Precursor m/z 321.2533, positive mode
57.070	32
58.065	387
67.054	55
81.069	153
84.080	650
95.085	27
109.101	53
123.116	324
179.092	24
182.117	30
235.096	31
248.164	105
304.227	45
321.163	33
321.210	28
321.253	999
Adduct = [M+H]+
Neutral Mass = 320.2464
Candidate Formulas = C19H32N2O2 (-1.1 ppm), C14H33ClN6 (+1.6 ppm), C12H32N8S (-3.2 ppm), C12H29FN8O (+3.7 ppm); 5 CHNOPSFCl formulas within 5 ppm
Formula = C19H32N2O2
Fragments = 123.116 C9H15+; 84.080 C5H10N+; 58.065 C3H8N+
Rdbe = 5
Groups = amide; ketone; secondary amine; piperidine
Smiles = CC1(C)CC(NC(=O)C2CC3CCCC(C2)C3=O)CC(C)(C)N1
Instrument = Orbitrap ID-X
Collision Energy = merged NCE 20/45/60
